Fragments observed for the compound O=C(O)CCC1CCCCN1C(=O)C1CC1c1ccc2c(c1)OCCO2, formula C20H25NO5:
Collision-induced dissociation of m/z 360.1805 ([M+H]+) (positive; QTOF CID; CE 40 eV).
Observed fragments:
203.0713 0.740 [C12H11O3+]
185.0609 0.395 [C12H9O2+]
175.0764 1.000 [C11H11O2+]
159.0451 0.103 [C10H7O2+]
158.1186 0.153 [C8H16NO2+]
147.0449 0.153 [C9H7O2+]
140.1080 0.317 [C8H14NO+]
131.0501 0.449 [C9H7O+]
Collision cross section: 191.2
